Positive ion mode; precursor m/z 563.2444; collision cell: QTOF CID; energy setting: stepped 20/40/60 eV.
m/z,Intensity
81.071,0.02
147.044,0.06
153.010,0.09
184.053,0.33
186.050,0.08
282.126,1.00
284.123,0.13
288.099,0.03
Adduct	[2M+H]+
Formula	C15H20ClNO2
Fragments	282.126 C15H21ClNO2+, 184.053 C9H11ClNO+, 153.010 C8H6ClO+
Smiles	Cc1c(Cl)cccc1C(=O)N(C)C1CCC(O)CC1
Name	3-chloro-N-(4-hydroxycyclohexyl)-N,2-dimethylbenzamide
